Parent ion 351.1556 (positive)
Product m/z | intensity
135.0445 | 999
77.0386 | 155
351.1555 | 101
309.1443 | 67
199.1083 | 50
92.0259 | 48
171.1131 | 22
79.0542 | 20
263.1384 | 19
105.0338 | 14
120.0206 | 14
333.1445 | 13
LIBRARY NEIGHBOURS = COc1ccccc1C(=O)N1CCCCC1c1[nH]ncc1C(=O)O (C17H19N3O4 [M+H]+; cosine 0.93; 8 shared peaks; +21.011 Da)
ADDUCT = [M+H]+
FORMULA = C17H22N2O6
FRAGMENTS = 309.1443 C15H21N2O5+; 135.0445 C8H7O2+; 77.0386 C6H5+
SMILES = COc1ccccc1C(=O)N1CCOC(CN(CC(=O)O)C(C)=O)C1
INSTRUMENT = Bruker timsTOF Pro 2
COLLISION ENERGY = stepped 20/40/60 eV
CCS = 177.9
